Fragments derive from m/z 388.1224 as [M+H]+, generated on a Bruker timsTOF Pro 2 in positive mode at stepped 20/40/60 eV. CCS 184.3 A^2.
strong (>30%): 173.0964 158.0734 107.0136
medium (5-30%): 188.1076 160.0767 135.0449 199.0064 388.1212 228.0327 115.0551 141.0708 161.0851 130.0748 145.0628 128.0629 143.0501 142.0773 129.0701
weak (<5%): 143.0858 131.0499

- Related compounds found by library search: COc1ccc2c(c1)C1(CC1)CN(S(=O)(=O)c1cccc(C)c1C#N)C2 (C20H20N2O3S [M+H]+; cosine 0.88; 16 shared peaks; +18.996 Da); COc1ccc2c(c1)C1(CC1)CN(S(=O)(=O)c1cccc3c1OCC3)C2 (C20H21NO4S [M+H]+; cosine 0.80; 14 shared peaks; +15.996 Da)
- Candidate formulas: C15H16F3N5O4 (-0.8 ppm), C20H21NO5S (+2.8 ppm), C13H16ClF2N9O (+4.3 ppm), C21H14FN5O2 (+5.1 ppm), C15H19F2N5O3S (-6.6 ppm); 130 CHNOPSFCl formulas within 10 ppm
- Elemental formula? C20H21NO5S
- Precursor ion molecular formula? C20H22NO5S+
- Assign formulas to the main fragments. 228.0327 C9H10NO4S+; 199.0064 C8H7O4S+; 188.1076 C12H14NO+; 173.0964 C12H13O+; 160.0767 C10H10NO+; 158.0734 C11H10O+; 135.0449 C8H7O2+; 107.0136 C6H3O2+
- Which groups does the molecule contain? methoxy; sulfonamide; benzene ring
- Which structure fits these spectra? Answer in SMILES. COc1ccc2c(c1)C1(CC1)CN(S(=O)(=O)c1cccc3c1OCCO3)C2
